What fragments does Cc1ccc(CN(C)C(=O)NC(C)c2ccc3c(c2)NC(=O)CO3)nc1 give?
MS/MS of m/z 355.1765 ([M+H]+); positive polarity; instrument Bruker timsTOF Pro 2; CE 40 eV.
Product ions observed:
77.0386;4,79.0538;5,91.0539;3,94.0655;4,106.0655;100,119.0492;5,120.0810;5,131.0502;3,137.1078;93,148.0760;15,163.0869;2,176.0710;84
